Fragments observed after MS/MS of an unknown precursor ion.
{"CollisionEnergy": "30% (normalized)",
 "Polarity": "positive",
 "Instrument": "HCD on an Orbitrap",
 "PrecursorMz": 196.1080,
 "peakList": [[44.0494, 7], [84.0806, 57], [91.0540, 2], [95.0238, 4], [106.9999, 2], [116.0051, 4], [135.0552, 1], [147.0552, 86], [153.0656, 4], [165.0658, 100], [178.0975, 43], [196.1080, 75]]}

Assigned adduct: [M+H]+. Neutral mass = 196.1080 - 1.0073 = 195.1007 Da.
Unique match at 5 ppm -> C9H13N3O2 (-0.3 ppm, RDBE = 5)
Explaining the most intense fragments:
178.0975 C9H12N3O+, loss of water (H2O)
165.0658 C8H9N2O2+, loss of methylamine (CH5N)
153.0656 C7H9N2O2+, loss of C2H5N
147.0552 C8H7N2O+, loss of CH7NO
95.0238 C4H3N2O+, loss of C5H11NO
84.0806 C5H10N+, loss of C4H4N2O2
44.0494 C2H6N+, loss of C7H8N2O2
Substructure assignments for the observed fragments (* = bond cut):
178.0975 *C(=O)c1cc(C2CCCN2C)[nH]n1
165.0658 *CCCC(*)c1cc(C(=O)O)n[nH]1
153.0656 *CCC(*)c1cc(C(=O)O)n[nH]1
95.0238 *C(=O)c1cc(*)[nH]n1
Correct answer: CN1CCCC1c1cc(C(=O)O)n[nH]1 with formula C9H13N3O2
No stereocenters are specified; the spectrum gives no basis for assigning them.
